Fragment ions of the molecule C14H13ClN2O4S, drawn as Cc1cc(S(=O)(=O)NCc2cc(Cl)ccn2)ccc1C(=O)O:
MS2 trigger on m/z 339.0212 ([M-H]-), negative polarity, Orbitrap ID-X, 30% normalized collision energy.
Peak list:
| m/z | rel. int. |
|---|---|
| 63.963 | 3 |
| 64.970 | 3 |
| 141.012 | 37 |
| 171.024 | 3 |
| 187.971 | 4 |
| 188.978 | 100 |
| 202.982 | 21 |
| 231.070 | 3 |
| 295.031 | 14 |
